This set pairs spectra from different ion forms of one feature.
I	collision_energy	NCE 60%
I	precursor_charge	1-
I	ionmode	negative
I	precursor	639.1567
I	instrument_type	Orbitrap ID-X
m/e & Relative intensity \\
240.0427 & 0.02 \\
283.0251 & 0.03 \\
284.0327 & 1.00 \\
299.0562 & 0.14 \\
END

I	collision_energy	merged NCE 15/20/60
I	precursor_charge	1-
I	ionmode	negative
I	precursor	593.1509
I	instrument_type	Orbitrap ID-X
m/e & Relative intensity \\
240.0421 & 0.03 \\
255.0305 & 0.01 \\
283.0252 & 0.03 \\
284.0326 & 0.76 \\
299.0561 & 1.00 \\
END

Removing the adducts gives 594.1585 from 639.1567 as [M+HCOO]-, 594.1582 from 593.1509 as [M-H]-.
formula	C27H30O15
fragments	from the [M+HCOO]- precursor, 299.0562 C16H11O6-; 284.0327 C15H8O6-
class	Phenylpropanoids and polyketides > Isoflavonoids
smiles	COc1c(OC2OC(COC3OCC(O)C(O)C3O)C(O)C(O)C2O)cc2occ(-c3ccc(O)cc3)c(=O)c2c1O
name	Tectorigenin 7-O-xylosylglucoside
main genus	Pueraria
